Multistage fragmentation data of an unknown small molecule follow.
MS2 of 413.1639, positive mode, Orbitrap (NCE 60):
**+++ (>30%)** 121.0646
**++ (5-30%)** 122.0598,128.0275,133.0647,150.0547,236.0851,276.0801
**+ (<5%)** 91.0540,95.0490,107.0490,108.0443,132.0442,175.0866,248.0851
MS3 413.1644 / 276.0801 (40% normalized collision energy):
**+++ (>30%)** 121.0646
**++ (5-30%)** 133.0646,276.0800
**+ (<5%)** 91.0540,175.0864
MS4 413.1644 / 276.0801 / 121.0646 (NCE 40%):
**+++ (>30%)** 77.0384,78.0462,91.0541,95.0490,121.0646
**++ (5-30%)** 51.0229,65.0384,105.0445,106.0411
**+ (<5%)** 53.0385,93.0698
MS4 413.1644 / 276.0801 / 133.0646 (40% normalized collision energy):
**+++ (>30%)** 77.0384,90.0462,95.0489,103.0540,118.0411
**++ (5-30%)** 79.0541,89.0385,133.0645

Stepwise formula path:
C21H25N4O3S+, minus C8H11NO gives C13H14N3O2S+, minus C5H5N3OS gives C8H9O+
Question: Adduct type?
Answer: [M+H]+
Question: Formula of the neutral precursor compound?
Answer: C21H24N4O3S
Question: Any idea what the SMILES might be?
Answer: c1cc(OC)ccc1Cc1nnc(SCC(=O)Nc2ccc(OCC)cc2)n1C
Question: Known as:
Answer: N-(4-ethoxyphenyl)-2-{[5-(4-methoxybenzyl)-4-methyl-4H-1,2,4-triazol-3-yl]sulfanyl}acetamide
